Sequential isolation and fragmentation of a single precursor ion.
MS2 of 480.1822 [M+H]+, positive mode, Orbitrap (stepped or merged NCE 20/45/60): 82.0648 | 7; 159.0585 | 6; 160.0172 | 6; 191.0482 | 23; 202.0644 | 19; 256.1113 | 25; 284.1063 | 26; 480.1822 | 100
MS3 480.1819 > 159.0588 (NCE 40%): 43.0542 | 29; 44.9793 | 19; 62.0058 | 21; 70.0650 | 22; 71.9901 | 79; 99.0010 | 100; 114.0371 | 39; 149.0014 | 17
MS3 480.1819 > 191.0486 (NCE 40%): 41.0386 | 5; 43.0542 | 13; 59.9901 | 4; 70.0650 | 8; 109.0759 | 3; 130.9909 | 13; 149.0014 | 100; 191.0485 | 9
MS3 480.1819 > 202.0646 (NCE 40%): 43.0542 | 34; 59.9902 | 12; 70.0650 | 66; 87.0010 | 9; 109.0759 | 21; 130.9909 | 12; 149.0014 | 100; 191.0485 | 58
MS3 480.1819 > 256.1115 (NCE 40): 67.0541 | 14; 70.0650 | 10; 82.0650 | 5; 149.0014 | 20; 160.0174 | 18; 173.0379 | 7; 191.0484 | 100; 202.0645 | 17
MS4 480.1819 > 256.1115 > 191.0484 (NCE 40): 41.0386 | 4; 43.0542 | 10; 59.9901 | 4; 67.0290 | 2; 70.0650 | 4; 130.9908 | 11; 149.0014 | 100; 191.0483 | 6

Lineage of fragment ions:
C22H31ClN5O3S+ -(C16H20ClN3O2)-> C6H11N2OS+
C22H31ClN5O3S+ -(C16H20ClN3)-> C6H11N2O3S+
C22H31ClN5O3S+ -(C15H19ClN2O)-> C7H12N3O2S+
C22H31ClN5O3S+ -(C11H13ClN2O)-> C11H18N3O2S+
formula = C22H30ClN5O3S
name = 1-(3-CHLOROPHENYL)-4-(1-{[1-(PROPAN-2-YL)-1H-IMIDAZOL-4-YL]SULFONYL}PIPERIDINE-4-CARBONYL)PIPERAZINE
smiles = c1(S(=O)(=O)N2CCC(C(=O)N3CCN(c4cccc(Cl)c4)CC3)CC2)cn(C(C)C)cn1
